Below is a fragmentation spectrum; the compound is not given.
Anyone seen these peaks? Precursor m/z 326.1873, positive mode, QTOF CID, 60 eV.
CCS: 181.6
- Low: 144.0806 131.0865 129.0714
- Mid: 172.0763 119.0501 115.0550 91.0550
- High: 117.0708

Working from [M+H]+: M = 326.1873 - 1.0073 = 325.1800 Da.
Of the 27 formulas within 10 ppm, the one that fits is C19H23N3O2 (+3.1 ppm, RDBE 10).
So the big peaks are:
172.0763 C11H10NO+, loss of C8H14N2O
91.0550 C7H7+, loss of C12H17N3O2
Final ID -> C(Cc1ncc(-c2ccc(C)cc2)o1)C(=O)N(CCC#N)C(C)C | C19H23N3O2
